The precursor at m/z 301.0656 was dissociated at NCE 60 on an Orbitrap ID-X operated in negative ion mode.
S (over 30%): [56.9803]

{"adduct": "[M-H]-", "candidate_formulas": "C8H14N8OS2 (-1.1 ppm), C15H14N2O3S (+1.2 ppm), C8H20ClN4O2PS (-1.4 ppm), C15H12ClFN4 (-1.9 ppm), C13H16FO5P (+3.1 ppm); 31 CHNOPSFCl formulas within 5 ppm", "formula": "C15H14N2O3S", "precursor_ion": "C15H13N2O3S-", "rdbe": "10", "smiles": "O=C(O)C1CCN(C(=O)c2cc(-c3ccccc3)ns2)C1", "name": "1-(3-phenyl-1,2-thiazole-5-carbonyl)pyrrolidine-3-carboxylic acid"}
